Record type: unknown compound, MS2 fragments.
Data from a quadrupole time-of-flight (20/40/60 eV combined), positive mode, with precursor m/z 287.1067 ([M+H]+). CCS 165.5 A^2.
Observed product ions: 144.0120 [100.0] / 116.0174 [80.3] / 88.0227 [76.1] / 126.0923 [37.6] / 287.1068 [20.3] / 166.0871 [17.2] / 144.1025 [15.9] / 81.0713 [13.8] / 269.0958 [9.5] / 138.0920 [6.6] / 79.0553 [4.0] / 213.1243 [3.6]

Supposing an [M+H]+ ion, M works out to 287.1067 - 1.0073 = 286.0994 Da.
Formula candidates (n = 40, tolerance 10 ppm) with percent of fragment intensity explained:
C9H19FN2O5S -1.6 ppm, 62%
C12H18N2O4S +2.4 ppm, 96%
C10H20F2N2OS2 +3.2 ppm, 58%
C7H19ClN6O2S +5.4 ppm, 66%
Formula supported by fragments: C12H18N2O4S, +2.4 ppm, RDBE 5.
Going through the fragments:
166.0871 C9H12NO2+, loss of C3H7NO2S
144.1025 C7H14NO2+, loss of C5H5NO2S
144.0120 C5H6NO2S+, loss of C7H13NO2
126.0923 C7H12NO+, loss of C5H7NO3S
116.0174 C4H6NOS+, loss of C8H13NO3
88.0227 C3H6NS+, loss of C9H13NO4
81.0713 C6H9+, loss of C6H10N2O4S
Best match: O=C(CN1CSCC1=O)NC1CCC(C(=O)O)CC1 [C12H18N2O4S]
